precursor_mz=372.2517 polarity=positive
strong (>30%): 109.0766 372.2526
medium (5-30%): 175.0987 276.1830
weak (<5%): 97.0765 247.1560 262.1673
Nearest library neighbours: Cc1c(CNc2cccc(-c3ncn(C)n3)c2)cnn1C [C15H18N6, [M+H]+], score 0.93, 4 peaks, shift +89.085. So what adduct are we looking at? [M+H]+. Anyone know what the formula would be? C19H29N7O. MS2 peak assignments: 276.1830 C14H22N5O+; 175.0987 C9H11N4+; 109.0766 C6H9N2+. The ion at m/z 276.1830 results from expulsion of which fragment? C5H8N2. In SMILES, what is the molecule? Cc1cn(C)c(CNC2CCN(c3nc(C(=O)N(C)C)nc(C)c3C)C2)n1. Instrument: Bruker timsTOF Pro 2. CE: 20/40/60 eV combined. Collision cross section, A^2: 190.9.
